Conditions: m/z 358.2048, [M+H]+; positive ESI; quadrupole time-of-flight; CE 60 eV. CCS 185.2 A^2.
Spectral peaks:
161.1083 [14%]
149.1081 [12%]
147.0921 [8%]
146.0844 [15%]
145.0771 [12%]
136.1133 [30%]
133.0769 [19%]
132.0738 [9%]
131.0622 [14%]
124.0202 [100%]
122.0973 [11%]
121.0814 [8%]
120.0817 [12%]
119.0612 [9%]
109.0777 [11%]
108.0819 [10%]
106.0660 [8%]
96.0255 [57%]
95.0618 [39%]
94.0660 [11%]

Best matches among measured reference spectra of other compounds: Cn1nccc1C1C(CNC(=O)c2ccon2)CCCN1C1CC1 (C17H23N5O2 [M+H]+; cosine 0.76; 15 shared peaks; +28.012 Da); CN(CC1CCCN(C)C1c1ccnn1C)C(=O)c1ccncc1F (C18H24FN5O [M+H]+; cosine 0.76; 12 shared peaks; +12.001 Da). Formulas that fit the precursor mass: C18H29ClFN3O (-2.2 ppm), C19H24FN5O (+2.9 ppm), C13H26F3N5O3 (-3.5 ppm); 38 CHNOPSFCl formulas within 10 ppm. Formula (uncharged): C19H24FN5O. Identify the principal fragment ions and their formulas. 147.0921 C9H11N2+; 124.0202 C6H3FNO+; 96.0255 C5H3FN+. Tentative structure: Cn1nccc1C1C(CNC(=O)c2ccncc2F)CCCN1C1CC1.
